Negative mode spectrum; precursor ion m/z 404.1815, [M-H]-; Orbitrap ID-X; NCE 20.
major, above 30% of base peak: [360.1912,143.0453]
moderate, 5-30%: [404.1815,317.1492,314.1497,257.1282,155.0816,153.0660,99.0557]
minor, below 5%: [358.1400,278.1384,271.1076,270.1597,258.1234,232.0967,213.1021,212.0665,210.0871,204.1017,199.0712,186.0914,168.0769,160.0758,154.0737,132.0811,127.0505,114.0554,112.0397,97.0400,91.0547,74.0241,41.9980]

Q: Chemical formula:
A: C20H27N3O6
Q: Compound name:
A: imidapril
Q: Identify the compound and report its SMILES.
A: CCOC(=O)C(CCc1ccccc1)NC(C)C(=O)N1C(=O)N(C)CC1C(=O)O
